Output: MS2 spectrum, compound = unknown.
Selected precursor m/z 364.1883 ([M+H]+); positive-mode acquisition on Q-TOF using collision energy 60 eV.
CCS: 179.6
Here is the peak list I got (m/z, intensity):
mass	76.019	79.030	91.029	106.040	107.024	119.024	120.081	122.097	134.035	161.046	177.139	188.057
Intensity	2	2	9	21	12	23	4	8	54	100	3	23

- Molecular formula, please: C19H21N7O
- Any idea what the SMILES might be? Cc1ccc(C2CCN(C(=O)Nc3ccc(-n4nccn4)nc3)CC2)cn1
